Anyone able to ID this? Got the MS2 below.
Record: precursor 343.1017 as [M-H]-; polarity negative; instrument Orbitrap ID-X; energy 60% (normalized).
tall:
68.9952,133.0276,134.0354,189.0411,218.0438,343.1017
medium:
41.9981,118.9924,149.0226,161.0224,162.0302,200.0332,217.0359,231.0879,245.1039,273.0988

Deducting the [M-H]- adduct from the precursor gives 343.1017 + 1.0073 = 344.1090 Da.
Formula: C14H15F3N4O3, -1.9 ppm, RDBE 8 (one of 40 candidates at 5 ppm).
Proposed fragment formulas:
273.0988 C13H13N4O3-, loss of CHF3
189.0411 C8H5N4O2-, loss of C6H9F3O
134.0354 C6H4N3O-, loss of C8H10F3NO2
133.0276 C6H4F3-, loss of C8H10N4O3
68.9952 CF3-, loss of C13H14N4O3
All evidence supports C14H15F3N4O3 with the connectivity CC1(C)CN(C(=O)c2cnc3[nH]c(=O)[nH]c3c2)CC(C(F)(F)F)O1.
Without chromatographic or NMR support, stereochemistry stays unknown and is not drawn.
